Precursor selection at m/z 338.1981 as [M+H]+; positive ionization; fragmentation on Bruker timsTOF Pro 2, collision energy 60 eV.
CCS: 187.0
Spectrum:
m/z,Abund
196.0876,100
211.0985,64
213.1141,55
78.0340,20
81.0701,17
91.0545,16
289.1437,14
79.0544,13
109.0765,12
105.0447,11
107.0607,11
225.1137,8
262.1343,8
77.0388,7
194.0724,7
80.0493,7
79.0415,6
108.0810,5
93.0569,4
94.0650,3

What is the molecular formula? C19H23N5O. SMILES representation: NC12CCC(CNc3nc(-c4ccccn4)nc4c3CCC4)(C1)OC2. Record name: N-({4-amino-2-oxabicyclo[2.2.1]heptan-1-yl}methyl)-2-(pyridin-2-yl)-5H,6H,7H-cyclopenta[d]pyrimidin-4-amine.
